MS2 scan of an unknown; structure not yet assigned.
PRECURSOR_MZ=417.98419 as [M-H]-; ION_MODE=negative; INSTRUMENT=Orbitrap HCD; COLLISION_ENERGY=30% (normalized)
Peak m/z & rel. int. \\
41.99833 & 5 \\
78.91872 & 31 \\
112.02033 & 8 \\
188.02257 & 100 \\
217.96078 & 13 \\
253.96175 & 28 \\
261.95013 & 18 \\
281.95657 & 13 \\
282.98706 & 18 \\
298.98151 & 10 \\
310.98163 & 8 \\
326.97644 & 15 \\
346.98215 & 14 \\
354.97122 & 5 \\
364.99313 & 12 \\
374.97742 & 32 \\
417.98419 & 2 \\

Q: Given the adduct [M-H]-, what is the neutral mass? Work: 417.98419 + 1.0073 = 418.9915 Da.
Allowing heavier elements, C17H11BrFN3O4 fits at -0.5 ppm (RDBE 13).
Can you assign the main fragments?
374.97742 C16H9BrFN2O3-, loss of isocyanic acid (CHNO)
282.98706 C14H8BrN2-, loss of C3H2FNO4
253.96175 C10H6BrFNO-, loss of C7H4N2O3
188.02257 C9H4N2O3-, loss of C8H6BrFNO
78.91872 Br-, loss of C17H10FN3O4; bromide
The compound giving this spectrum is Ranirestat, C17H11BrFN3O4, SMILES O=C1CC2(C(=O)N1)C(=O)N(Cc1ccc(Br)cc1F)C(=O)c1cccn12.
Which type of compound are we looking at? Benzene and substituted derivatives / Halobenzenes
